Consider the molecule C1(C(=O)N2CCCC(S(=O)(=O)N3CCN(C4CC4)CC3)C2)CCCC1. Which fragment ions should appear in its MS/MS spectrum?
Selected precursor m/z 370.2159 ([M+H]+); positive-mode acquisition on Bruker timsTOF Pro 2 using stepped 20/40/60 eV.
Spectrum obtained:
**large [over 30%]** 84.081 [C5H10N+]	370.217 [C18H32N3O3S+]
**medium [5 to 30%]** 69.070 [C5H9+]	127.124 [C7H15N2+]	180.139 [C11H18NO+]	274.159 [C12H24N3O2S+]
**small [up to 5%]** 97.076 [C5H9N2+]	244.101 [C11H18NO3S+]
